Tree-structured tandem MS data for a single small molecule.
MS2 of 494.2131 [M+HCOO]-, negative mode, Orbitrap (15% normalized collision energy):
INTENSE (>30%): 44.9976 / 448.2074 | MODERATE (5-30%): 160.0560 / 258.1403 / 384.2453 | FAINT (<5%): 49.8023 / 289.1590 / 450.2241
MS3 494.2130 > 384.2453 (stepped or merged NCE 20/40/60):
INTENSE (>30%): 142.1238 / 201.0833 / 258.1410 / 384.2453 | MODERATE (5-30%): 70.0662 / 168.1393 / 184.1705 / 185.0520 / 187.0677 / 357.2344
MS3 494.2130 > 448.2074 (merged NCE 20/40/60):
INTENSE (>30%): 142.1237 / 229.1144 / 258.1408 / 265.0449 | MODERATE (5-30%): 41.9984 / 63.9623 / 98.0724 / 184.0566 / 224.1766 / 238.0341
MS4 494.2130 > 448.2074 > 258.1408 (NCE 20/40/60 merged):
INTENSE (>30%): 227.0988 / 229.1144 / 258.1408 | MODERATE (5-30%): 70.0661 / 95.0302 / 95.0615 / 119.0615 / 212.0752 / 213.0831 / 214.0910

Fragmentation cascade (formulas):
C24H33FN3O5S- -(CH2O4S)-> C23H31FN3O-
C24H33FN3O5S- -(CH2O2)-> C23H31FN3O3S- -(C8H14O3S)-> C15H17FN3-
- So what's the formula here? C23H32FN3O3S
- Structural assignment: CCCC(CCC)C(=O)N1CCCN(C2=NS(=O)(=O)C(c3ccc(F)cc3)=C2C)CC1
- What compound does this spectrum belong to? 1-{4-[5-(4-FLUOROPHENYL)-4-METHYL-1,1-DIOXIDO-3-ISOTHIAZOLYL]-1,4-DIAZEPAN-1-YL}-2-PROPYL-1-PENTANONE
